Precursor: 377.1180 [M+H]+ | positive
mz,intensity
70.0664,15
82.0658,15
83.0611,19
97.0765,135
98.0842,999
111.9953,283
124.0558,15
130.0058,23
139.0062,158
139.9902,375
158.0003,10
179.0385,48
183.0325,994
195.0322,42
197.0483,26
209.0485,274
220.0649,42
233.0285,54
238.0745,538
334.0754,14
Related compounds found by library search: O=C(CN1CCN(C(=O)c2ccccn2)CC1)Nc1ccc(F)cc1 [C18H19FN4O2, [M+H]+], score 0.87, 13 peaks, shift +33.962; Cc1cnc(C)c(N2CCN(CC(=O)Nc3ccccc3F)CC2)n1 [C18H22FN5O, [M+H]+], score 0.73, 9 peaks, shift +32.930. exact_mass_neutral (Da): 376.1102. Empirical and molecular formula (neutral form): C18H18ClFN4O2. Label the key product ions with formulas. 238.0745 C11H13ClN3O+; 183.0325 C8H8ClN2O+; 139.9902 C6H3ClNO+; 111.9953 C5H3ClN+; 98.0842 C5H10N2+. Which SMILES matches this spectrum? O=C(CN1CCN(C(=O)c2ccc(Cl)cn2)CC1)Nc1ccc(F)cc1. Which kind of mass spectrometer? Bruker timsTOF Pro 2. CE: 40 eV. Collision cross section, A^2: 194.7.
